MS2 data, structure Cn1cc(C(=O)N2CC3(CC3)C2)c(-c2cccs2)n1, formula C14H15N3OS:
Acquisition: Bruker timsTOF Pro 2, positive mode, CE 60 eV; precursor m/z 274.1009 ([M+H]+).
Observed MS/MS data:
major (30-100%) | 122.0065 191.0280 121.0114
moderate (5-30%) | 150.0016 91.0552 94.9955 134.0189 78.0342 120.0034 119.0609 134.0069 147.0561
